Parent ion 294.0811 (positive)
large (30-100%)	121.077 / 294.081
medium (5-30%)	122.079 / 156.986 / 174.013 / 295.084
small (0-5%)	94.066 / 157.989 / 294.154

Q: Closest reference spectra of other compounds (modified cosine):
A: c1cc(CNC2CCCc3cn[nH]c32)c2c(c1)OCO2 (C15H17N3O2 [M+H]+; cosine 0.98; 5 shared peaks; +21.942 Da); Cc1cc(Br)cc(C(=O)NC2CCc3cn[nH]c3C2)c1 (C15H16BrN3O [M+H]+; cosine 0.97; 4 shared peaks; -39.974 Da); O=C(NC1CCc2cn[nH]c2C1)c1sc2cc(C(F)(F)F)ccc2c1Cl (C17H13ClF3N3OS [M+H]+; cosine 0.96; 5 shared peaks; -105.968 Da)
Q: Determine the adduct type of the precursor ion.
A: [M+H]+
Q: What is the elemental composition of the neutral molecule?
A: C14H13ClFN3O
Q: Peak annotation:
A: 174.013 C7H6ClFNO+; 156.986 C7H3ClFO+; 121.077 C7H9N2+
Q: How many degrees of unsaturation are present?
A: 9
Q: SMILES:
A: c1(F)ccc(Cl)c(C(=O)NC2CCc3[nH]ncc3C2)c1
Q: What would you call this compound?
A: 2-chloro-5-fluoro-N-(4,5,6,7-tetrahydro-1H-indazol-5-yl)benzamide
Q: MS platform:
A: Bruker timsTOF Pro 2
Q: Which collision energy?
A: 20 eV
Q: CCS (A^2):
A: 170.1
